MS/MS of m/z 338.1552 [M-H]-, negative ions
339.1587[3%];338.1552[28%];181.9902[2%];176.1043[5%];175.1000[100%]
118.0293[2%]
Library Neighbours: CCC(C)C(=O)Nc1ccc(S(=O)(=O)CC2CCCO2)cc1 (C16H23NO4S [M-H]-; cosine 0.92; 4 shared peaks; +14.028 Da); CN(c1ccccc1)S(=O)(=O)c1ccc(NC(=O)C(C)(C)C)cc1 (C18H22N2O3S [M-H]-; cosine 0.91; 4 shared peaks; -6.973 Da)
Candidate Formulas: C16H25N3O3S (+2.4 ppm), C12H24F2N5O2P (-3.2 ppm), C13H21N7O4 (-8.9 ppm), C13H27Cl2N5O (+9.5 ppm); 42 CHNOPSFCl formulas within 10 ppm
Formula: C16H25N3O3S
Fragments: 175.1000 C11H13NO-
Rdbe: 6
Smiles: CN1CCN(S(=O)(=O)c2cccc(NC(=O)C(C)(C)C)c2)CC1
Instrument: Bruker timsTOF Pro 2
Collision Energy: 40 eV
Ccs: 181.7
